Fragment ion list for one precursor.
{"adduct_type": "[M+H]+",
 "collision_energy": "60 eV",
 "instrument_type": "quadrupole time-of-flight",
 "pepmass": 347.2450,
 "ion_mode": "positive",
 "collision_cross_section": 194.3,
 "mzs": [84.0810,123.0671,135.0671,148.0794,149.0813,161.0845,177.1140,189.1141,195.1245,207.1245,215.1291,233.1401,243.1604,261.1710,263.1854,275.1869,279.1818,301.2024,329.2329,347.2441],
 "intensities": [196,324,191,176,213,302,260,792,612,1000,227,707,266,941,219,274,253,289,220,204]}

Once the [M+H]+ adduct is accounted for, M = 347.2450 - 1.0073 = 346.2377 Da.
The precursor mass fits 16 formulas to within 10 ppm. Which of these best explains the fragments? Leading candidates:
C17H35N2O3P -2.3 ppm, 67%
C19H30N4O2 +2.4 ppm, 98%
C18H34O6 +6.3 ppm, 91%
Flag: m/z 161.0845 has no C18H34O6-derived formula; C19H30N4O2 gives C8H9N4+.
C19H30N4O2 accounts for the largest share of fragment intensity and is selected (+2.4 ppm, RDBE 7).
Peak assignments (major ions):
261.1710 C14H21N4O+, loss of C5H10O
233.1401 C12H17N4O+, loss of C7H14O
207.1245 C10H15N4O+, loss of C9H16O
195.1245 C9H15N4O+, loss of C10H16O
189.1141 C10H13N4+, loss of C9H18O2
The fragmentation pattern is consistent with OCC1CCCN1c1cc(N2CCC(OC3CCCC3)CC2)ncn1, formula C19H30N4O2.
